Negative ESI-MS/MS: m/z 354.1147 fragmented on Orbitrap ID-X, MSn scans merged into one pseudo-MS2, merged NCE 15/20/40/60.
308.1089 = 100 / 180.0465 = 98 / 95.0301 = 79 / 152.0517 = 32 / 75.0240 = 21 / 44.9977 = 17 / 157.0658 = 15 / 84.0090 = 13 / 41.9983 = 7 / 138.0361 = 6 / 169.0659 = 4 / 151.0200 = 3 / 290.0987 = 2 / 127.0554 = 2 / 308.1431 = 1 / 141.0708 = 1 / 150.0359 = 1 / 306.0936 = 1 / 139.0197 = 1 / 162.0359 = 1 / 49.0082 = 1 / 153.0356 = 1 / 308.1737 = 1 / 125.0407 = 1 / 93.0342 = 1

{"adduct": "[M+HCOO]-", "candidate_formulas": "C19H16FNO2 (0.0 ppm), C13H24ClNO3S (-0.1 ppm), C9H14F3N7O2 (+1.3 ppm), C12H16FN7S (-2.3 ppm), C22H15NO (+3.7 ppm); 19 CHNOPSFCl formulas within 5 ppm", "formula": "C19H16FNO2", "fragments": "308.1089 C19H15FNO2-, 180.0465 C9H7FNO2-, 152.0517 C8H7FNO-, 95.0301 C6H4F-, 75.0240 C6H3-", "diagnostic_ions": "41.9983 = cyanate", "rdbe": "12", "smiles": "O=C(NCC(O)c1cccc2ccccc12)c1cccc(F)c1"}
